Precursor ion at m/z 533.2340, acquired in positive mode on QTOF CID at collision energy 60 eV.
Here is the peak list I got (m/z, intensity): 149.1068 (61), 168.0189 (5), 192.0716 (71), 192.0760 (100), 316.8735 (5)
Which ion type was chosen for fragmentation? [2M+Na]+. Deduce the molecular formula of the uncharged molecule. C11H17N3O4. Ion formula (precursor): C22H34N6NaO8+. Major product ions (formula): 192.0760 C9H10N3O2+. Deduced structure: c1(NC(=O)CCOC)cnn(C(C)(C)C(=O)O)c1.
